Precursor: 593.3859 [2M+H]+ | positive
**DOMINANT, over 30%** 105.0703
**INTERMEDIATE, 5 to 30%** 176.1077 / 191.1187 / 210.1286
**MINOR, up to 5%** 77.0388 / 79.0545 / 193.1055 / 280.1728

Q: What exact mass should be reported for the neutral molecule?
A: 296.1889
Q: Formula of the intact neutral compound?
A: C19H24N2O
Q: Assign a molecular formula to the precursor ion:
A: C38H49N4O2+
Q: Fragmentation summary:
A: 210.1286 C15H16N+, 191.1187 C11H15N2O+, 176.1077 C11H14NO+, 105.0703 C8H9+
Q: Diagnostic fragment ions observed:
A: 77.0388 = phenyl
Q: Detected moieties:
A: amide, secondary amine, benzene ring
Q: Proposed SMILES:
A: CCCC(=O)Nc1cccc(CNCc2ccc(C)cc2)c1
Q: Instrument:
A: Bruker timsTOF Pro 2
Q: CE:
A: 60 eV
Q: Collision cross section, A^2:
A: 242.3
